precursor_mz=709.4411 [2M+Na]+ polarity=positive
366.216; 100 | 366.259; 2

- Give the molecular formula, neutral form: C20H29N3O2
- Formula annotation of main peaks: 366.216 C20H29N3NaO2+
- Instrument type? Bruker timsTOF Pro 2
- Which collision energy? 20 eV
- Collision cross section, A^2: 270.7
